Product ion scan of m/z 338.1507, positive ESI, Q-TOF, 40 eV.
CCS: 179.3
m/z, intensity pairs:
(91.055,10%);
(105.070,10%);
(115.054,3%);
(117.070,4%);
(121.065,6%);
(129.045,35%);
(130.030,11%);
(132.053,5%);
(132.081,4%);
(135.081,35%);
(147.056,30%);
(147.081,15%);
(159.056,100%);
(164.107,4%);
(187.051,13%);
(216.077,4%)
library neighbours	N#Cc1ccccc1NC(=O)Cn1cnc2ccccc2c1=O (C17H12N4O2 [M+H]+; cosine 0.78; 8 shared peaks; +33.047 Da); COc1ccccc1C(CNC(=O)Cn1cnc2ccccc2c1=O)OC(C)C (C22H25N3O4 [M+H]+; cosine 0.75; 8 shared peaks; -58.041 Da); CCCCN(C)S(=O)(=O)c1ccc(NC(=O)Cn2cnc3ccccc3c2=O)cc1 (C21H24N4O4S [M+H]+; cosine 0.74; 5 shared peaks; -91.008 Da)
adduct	[M+H]+
neutral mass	337.1426
candidate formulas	C12H19N9OS (+0.3 ppm), C19H19N3O3 (+2.3 ppm), C16H23ClF3NO (+4.1 ppm), C19H19F4N (-5.8 ppm), C17H18F3N3O (+9.6 ppm); 49 CHNOPSFCl formulas within 10 ppm
formula	C19H19N3O3
smiles	COc1ccccc1CCNC(=O)Cn1cnc2ccccc2c1=O
